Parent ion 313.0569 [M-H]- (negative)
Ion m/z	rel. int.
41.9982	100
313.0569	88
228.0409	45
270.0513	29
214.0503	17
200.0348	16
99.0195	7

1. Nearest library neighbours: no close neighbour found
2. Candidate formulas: C10H14F3N2O4P (-0.5 ppm), C15H11FN4OS (+1.3 ppm), C14H10N4O5 (-3.0 ppm); 33 CHNOPSFCl formulas within 5 ppm
3. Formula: C14H10N4O5
4. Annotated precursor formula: C14H9N4O5-
5. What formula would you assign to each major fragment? 270.0513 C13H8N3O4-, 228.0409 C11H6N3O3-, 200.0348 C11H6NO3-, 99.0195 C3H3N2O2-, 41.9982 CNO-
6. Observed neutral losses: CHNO (isocyanic acid) to 270.0513
7. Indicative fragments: 41.9982 = cyanate
8. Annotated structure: O=C1CN(N=Cc2ccc(-c3ccc([N+](=O)[O-])cc3)o2)C(=O)N1
9. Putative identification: dantrolene
10. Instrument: Orbitrap ID-X
11. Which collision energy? NCE 20%
